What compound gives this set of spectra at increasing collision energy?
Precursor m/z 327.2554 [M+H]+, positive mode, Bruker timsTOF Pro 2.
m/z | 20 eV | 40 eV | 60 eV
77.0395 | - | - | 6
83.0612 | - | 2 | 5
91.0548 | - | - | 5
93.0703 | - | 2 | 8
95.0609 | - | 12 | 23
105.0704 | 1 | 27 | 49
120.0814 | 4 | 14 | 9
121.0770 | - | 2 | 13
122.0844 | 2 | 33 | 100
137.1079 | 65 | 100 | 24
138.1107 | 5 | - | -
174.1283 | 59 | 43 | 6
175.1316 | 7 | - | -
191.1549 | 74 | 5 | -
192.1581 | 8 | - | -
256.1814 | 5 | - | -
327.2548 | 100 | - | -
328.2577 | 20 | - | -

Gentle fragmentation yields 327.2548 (C20H31N4+) as the main ion, while stronger fragmentation makes 122.0844 (C7H10N2+) the main ion.
Question: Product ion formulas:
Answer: 191.1549 C12H19N2+, 174.1283 C12H16N+, 137.1079 C8H13N2+, 122.0844 C7H10N2+, 121.0770 C7H9N2+, 120.0814 C8H10N+, 105.0704 C8H9+, 95.0609 C5H7N2+
Question: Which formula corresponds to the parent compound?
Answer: C20H30N4
Question: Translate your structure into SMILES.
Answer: CC(C)(C)c1n[nH]cc1CNCc1ccccc1CN1CCCC1
